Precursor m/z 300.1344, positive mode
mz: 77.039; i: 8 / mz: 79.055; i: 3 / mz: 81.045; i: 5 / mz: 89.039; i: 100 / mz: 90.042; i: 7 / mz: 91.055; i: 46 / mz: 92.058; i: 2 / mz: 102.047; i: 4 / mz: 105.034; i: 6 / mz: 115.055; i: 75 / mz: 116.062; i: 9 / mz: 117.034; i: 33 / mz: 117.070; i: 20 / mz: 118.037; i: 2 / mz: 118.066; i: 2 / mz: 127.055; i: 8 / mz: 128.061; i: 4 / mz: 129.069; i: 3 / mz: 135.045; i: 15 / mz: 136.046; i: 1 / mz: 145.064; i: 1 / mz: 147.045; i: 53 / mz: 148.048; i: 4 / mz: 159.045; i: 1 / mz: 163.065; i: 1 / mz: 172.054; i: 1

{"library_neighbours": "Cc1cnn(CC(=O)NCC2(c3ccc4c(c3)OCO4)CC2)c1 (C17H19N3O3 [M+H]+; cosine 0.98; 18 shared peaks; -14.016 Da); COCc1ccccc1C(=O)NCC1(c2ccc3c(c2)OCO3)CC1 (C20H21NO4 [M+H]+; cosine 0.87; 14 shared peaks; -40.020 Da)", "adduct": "[M+H]+", "neutral_mass": "299.1270", "formula": "C16H17N3O3", "diagnostic_ions": "77.039 = phenyl", "groups": "amide; benzene ring; pyrazole", "name": "N-{[1-(1,3-dioxaindan-5-yl)cyclopropyl]methyl}-2-(1H-pyrazol-1-yl)acetamide", "smiles": "O=C(Cn1cccn1)NCC1(c2ccc3c(c2)OCO3)CC1", "instrument": "Bruker timsTOF Pro 2", "collision_energy": "60 eV", "ccs": "161.1"}
